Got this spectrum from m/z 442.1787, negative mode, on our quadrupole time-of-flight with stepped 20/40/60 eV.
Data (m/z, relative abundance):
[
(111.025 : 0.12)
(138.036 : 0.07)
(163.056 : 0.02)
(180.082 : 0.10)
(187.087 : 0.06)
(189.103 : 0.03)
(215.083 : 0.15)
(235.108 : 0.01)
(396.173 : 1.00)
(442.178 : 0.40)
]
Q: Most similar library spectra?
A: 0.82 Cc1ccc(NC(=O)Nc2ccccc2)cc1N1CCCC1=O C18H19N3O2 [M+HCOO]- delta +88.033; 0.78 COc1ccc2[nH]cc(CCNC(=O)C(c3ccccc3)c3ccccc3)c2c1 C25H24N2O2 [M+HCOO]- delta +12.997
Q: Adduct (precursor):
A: [M+HCOO]-
Q: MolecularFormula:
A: C22H24FN3O3
Q: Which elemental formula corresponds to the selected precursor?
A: C23H25FN3O5-
Q: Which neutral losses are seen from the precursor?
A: CH2O2 (formic acid from the adduct) to 396.173
Q: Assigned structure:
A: O=C(NCc1cccc(C(=O)NC2CC2)c1)NC1CCCOc2c(F)cccc21
